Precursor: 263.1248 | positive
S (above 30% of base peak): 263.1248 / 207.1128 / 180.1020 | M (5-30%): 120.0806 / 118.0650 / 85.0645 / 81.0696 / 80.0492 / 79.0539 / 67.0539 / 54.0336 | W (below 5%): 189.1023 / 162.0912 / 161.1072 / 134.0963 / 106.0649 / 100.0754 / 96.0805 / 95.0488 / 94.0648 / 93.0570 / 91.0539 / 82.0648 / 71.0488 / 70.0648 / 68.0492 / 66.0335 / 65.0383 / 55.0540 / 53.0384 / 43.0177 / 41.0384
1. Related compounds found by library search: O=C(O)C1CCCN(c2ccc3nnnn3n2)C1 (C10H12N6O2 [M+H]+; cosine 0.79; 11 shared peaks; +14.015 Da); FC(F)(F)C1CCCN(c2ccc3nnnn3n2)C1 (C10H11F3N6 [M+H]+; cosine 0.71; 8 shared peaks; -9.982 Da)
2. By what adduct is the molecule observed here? [M+H]+
3. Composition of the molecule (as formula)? C11H14N6O2
4. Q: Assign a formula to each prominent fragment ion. 81.0696 C6H9+; 79.0539 C6H7+; 54.0336 C3H4N+
5. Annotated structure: O=C(O)CC1CCCN(c2ccc3nnnn3n2)C1
6. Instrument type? Orbitrap ID-X
7. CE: stepped or merged NCE 20/45/60
